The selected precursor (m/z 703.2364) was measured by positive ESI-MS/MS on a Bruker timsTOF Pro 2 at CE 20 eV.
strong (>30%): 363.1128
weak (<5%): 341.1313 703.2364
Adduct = [2M+Na]+
Formula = C16H18F2N2O4
Rdbe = 8
